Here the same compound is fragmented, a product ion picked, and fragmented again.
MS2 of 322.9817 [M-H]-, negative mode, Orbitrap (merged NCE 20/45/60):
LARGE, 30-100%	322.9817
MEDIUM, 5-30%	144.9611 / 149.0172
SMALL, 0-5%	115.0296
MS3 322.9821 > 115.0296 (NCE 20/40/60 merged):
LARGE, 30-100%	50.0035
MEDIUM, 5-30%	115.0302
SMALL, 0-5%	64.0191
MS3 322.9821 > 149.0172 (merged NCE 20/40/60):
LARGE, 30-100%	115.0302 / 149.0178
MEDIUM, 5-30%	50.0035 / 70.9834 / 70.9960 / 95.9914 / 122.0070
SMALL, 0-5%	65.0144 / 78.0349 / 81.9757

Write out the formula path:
C14H9Cl2N2OS- -(C7H4Cl2O)-> C7H5N2S-
So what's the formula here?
C14H10Cl2N2OS
Translate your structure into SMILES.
Cc1sc(NC(=O)c2ccc(Cl)cc2Cl)c(C#N)c1C
What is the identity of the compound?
2,4-dichloro-N-(3-cyano-4,5-dimethylthiophen-2-yl)benzamide
